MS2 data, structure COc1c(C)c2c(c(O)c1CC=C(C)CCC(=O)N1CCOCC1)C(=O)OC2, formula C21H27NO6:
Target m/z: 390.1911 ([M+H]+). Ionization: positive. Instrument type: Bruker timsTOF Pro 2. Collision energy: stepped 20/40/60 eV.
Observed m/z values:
s (above 30% of base peak) at m/z 159.0449 [C10H7O2+], 207.0658 [C11H11O4+], 390.1921 [C21H28NO6+].
m (5-30%) at m/z 88.0761 [C4H10NO+], 91.0551 [C7H7+], 103.0550 [C8H7+], 184.1339 [C10H18NO2+], 285.1129 [C17H17O4+], 303.1231 [C17H19O5+].
